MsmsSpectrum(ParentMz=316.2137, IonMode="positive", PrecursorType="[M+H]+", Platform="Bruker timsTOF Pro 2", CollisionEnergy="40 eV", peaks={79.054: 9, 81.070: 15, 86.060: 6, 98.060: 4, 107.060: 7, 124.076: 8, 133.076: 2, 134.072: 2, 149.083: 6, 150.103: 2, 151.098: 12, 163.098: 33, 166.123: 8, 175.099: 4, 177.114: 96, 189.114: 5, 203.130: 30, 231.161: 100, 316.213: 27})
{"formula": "C17H25N5O", "smiles": "O=C1CCCN1C1CCCN(c2cc(NC3CC3)ncn2)CC1", "name": "1-{1-[6-(cyclopropylamino)pyrimidin-4-yl]azepan-4-yl}pyrrolidin-2-one"}
